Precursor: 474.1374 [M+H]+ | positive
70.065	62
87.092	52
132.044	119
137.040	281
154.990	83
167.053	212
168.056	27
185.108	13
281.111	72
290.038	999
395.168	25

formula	C27H21ClFN3O2
precursor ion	C27H22ClFN3O2+
fragments	290.038 C15H10ClFNO2+, 137.040 C8H6FO+, 132.044 C8H6NO+
rdbe	18
class	Benzenoids > Benzene and substituted derivatives > Anilides
smiles	Cc1ccc(F)cc1C(=O)Nc1ccc(C(=O)N2Cc3cccn3Cc3ccccc32)c(Cl)c1
name	Lixivaptan
instrument	Orbitrap ID-X
collision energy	30% (normalized)
